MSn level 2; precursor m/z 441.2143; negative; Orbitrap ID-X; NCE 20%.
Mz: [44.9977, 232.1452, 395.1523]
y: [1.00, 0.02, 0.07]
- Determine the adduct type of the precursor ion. [M+HCOO]-
- Formula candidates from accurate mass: C22H28N4O3 (-0.1 ppm), C10H28F4N10S (+1.4 ppm), C15H34ClN6O2P (-2.1 ppm), C19H34F2O4S (+3.8 ppm), C20H33N2O4P (-4.3 ppm); 32 CHNOPSFCl formulas within 5 ppm
- What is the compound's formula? C22H28N4O3
- Canonical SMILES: COc1cccc(CNC(=O)N2CCN(C(=O)N(C)Cc3ccccc3)CC2)c1
